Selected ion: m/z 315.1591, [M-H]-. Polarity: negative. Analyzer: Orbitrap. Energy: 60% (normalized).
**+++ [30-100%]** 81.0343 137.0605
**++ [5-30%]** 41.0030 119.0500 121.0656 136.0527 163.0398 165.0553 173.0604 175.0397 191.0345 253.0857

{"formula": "C19H24O4", "smiles": "c1(C=O)c(CC(=O)C=CC(C)=CC(C)CC)cc(O)c(C)c1O", "name": "6-[(3E,5E,7S)-5,7-dimethyl-2-oxonona-3,5-dienyl]-2,4-dihydroxy-3-methylbenzaldehyde"}
